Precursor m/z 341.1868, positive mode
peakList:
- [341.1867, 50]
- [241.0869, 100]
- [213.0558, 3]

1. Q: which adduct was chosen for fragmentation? [M+H]+
2. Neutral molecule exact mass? 340.1787
3. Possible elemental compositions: C17H25FN2O4 (-0.9 ppm), C20H24N2O3 (+2.4 ppm), C12H28N4O5S (+4.4 ppm), C20H24F4 (-5.6 ppm), C17H28N2O3S (-7.5 ppm); 41 CHNOPSFCl formulas within 10 ppm
4. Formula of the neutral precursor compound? C20H24N2O3
5. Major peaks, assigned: 241.0869 C15H13O3+
6. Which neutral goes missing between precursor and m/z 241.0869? C5H12N2
7. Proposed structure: CCOc1ccccc1Oc1ccccc1C(=O)N1CCC(N)CC1
8. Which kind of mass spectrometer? Bruker timsTOF Pro 2
9. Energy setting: 20 eV
10. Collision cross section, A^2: 180.2
